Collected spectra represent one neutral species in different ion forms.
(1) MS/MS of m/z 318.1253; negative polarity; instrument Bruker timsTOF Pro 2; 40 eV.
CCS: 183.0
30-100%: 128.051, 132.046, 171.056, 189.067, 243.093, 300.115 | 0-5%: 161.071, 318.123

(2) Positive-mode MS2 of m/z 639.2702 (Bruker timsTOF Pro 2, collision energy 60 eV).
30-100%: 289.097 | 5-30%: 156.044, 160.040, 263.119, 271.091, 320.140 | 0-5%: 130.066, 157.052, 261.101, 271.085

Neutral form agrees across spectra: 319.1326 from 318.1253 as [M-H]-, 319.1315 from 639.2702 as [2M+H]+.
{"formula": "C19H17N3O2", "fragments": "from the [2M+H]+ precursor, 320.140 C19H18N3O2+, 289.097 C18H13N2O2+, 263.119 C17H15N2O+, 160.040 C9H6NO2+, 156.044 C10H6NO+", "smiles": "CNC(=O)c1cccc(NC(=O)c2ccc3ncccc3c2)c1C", "name": "N-[2-methyl-3-(methylcarbamoyl)phenyl]quinoline-6-carboxamide"}
